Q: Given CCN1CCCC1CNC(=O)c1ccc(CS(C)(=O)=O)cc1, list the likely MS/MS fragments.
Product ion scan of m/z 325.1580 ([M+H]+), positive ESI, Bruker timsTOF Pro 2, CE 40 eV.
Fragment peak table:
84.081; 81 C5H10N+
90.047; 58 C7H6+
98.097; 180 C6H12N+
112.113; 833 C7H14N+
118.042; 384 C8H6O+
197.027; 101 C9H9O3S+
246.173; 1000 C15H22N2O+
325.158; 25 C16H25N2O3S+
CCS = 183.2
